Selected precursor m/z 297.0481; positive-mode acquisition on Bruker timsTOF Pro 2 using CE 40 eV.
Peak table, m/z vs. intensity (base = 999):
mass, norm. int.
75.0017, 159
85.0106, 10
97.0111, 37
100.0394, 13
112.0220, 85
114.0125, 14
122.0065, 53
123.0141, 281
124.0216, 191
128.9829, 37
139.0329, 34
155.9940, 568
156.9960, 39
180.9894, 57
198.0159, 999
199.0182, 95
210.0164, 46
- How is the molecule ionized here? [M+H]+
- Write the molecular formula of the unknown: C11H12N4O2S2
- Which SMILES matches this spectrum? CC(=O)NCC(=O)Nc1nc(-c2sccc2C)ns1
